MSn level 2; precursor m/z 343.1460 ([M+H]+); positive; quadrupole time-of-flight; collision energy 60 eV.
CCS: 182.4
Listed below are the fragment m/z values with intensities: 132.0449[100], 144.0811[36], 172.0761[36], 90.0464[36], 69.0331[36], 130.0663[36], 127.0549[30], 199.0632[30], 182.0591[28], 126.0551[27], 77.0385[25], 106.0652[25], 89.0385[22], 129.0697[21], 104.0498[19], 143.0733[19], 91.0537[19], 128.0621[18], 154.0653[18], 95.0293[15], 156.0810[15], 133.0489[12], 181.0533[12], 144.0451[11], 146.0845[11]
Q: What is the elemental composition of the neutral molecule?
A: C19H19FN2O3
Q: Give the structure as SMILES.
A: CNC(=O)C1(C(=O)Nc2cccc(COc3cccc(F)c3)c2)CC1
